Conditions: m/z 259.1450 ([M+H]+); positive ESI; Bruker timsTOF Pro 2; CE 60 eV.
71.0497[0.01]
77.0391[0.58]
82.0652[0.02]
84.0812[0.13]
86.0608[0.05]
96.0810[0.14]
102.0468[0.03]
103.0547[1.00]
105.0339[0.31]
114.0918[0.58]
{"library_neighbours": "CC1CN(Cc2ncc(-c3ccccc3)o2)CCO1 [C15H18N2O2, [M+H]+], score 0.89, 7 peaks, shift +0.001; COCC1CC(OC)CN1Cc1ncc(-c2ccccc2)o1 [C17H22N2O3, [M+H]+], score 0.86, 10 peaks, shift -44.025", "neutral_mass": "258.1368", "formula": "C15H18N2O2", "fragments": "114.0918 C6H12NO+; 96.0810 C6H10N+; 86.0608 C4H8NO+; 84.0812 C5H10N+; 77.0391 C6H5+", "smiles": "OC1CCCN(Cc2ncc(-c3ccccc3)o2)C1"}
